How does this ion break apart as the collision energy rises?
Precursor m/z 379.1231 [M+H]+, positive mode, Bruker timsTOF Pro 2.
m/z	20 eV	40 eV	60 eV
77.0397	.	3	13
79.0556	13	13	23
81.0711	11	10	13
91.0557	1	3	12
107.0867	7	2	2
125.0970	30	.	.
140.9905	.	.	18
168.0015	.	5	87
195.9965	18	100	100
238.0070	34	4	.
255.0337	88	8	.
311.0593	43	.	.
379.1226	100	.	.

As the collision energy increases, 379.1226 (C19H21ClFN2O3+) gives way to 195.9965 (C9H4ClFNO+) as the dominant ion.
Q: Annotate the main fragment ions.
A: 311.0593 C14H13ClFN2O3+; 255.0337 C11H9ClFN2O2+; 238.0070 C11H6ClFNO2+; 195.9965 C9H4ClFNO+; 168.0015 C8H4ClFN+; 125.0970 C8H13O+; 81.0711 C6H9+
Q: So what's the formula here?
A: C19H20ClFN2O3
Q: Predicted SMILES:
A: Cc1onc(-c2c(F)cccc2Cl)c1C(=O)NC1CCOC2(CCC2)C1
